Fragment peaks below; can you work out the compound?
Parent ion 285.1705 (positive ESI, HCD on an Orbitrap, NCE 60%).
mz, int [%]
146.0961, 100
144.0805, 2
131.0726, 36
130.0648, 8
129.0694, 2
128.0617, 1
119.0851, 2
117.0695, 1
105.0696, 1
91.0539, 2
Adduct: [M+H]+
Formula: C16H20N4O
Smiles: Cc1ccc2c(c1)N(Cc1nnc3n1CCOCC3)CC2
